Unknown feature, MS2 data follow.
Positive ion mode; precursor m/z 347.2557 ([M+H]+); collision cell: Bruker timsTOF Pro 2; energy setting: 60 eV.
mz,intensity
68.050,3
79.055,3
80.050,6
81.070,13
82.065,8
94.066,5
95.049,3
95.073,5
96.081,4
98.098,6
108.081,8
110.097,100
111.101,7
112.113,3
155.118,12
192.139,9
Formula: C18H30N6O
Smiles: CC1CCC(NC(=O)C23CCCN(CC2)C3)CN1Cc1cnnn1C
